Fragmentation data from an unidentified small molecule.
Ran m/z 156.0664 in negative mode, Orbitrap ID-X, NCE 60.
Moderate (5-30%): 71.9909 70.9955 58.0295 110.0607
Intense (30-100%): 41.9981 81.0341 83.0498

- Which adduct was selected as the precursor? [M-H]-
- Monoisotopic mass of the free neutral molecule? 157.0739
- Give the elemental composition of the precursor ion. C7H10NO3-
- Base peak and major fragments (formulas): 83.0498 C5H7O-; 81.0341 C5H5O-; 41.9981 CNO-
- Peak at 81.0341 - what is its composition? C5H5O-
- Losses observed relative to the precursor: C2H5NO2 (glycine) to 81.0341
- Can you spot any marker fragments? 41.9981 = cyanate
- Write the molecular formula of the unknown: C7H11NO3
- Rings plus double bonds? 3
- Contained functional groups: carboxylic acid; lactam
- Best-matching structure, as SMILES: O=C1CCCCC(C(=O)O)N1
- Common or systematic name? 7-oxoazepane-2-carboxylic acid
